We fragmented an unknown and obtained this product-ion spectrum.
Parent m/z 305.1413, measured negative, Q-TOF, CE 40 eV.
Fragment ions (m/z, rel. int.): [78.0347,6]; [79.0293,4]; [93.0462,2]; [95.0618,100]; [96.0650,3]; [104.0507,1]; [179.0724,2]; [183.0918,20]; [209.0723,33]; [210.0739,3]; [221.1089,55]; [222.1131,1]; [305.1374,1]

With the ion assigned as [M-H]-, the free molecule has mass 305.1413 + 1.0073 = 306.1486.
Mass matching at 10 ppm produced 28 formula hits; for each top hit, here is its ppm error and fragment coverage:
C18H18N4O +1.7 ppm, 97%
C8H16F2N10O +3.0 ppm, 99%
C10H22N6O3S +3.8 ppm, 99%
C11H23N4O4P +9.4 ppm, 99%
The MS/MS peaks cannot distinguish C18H18N4O from C8H16F2N10O. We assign C18H18N4O (+1.7 ppm error, RDBE 12).
Explaining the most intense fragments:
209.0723 C13H9N2O-, loss of C5H8N2
183.0918 C12H11N2-, loss of C6H6N2O
95.0618 C5H7N2-, loss of C13H10N2O
79.0293 C4H3N2-, loss of C14H14N2O
78.0347 C5H4N-, loss of C13H13N3O
Rough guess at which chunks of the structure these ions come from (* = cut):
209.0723 *C(=O)Nc1ccc(Cc2ccncc2)cc1
183.0918 *Nc1ccc(Cc2ccncc2)cc1
95.0618 *c1n[nH]c(C)c1C
78.0347 *c1ccncc1
What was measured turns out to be Cc1[nH]nc(C(=O)Nc2ccc(Cc3ccncc3)cc2)c1C, i.e. C18H18N4O.
